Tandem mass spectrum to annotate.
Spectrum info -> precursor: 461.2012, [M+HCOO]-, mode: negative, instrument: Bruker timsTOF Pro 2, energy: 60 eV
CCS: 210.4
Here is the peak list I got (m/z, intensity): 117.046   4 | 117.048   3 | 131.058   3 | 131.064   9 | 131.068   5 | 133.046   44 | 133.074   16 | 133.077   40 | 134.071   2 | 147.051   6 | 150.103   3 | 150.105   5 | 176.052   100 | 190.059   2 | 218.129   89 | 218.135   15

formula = C22H26F2N4O2
smiles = CC(C)NC(=O)c1cnn2c1CC(CNC(=O)C1CC1c1c(F)cccc1F)CC2
